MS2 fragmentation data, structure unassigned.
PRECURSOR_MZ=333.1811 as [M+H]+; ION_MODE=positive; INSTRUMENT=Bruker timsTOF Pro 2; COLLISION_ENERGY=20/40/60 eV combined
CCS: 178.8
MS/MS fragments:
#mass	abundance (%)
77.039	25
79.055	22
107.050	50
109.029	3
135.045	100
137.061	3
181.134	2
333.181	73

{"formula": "C18H24N2O4", "smiles": "c1cc(C(=O)N2CCC(C3OCCC3C(N)=O)CC2)c(C2CC2)o1"}
